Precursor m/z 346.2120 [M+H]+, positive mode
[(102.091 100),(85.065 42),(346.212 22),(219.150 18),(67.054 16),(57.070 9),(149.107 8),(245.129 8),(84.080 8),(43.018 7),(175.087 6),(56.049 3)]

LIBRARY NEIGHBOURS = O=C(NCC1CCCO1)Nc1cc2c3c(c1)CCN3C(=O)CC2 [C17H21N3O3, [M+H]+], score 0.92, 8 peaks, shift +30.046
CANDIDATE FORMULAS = C9H25F2N9O3 (-0.3 ppm), C19H27N3O3 (-1.5 ppm), C14H27F4N3O2 (+2.3 ppm), C12H24FN9O2 (+3.0 ppm); 15 CHNOPSFCl formulas within 5 ppm
FORMULA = C19H27N3O3
GROUPS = amide, urea, benzene ring
SMILES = CC(C)C(=O)N1CCCc2ccc(NC(=O)NCC3CCCO3)cc21
INSTRUMENT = Orbitrap ID-X
COLLISION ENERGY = merged NCE 20/30/60
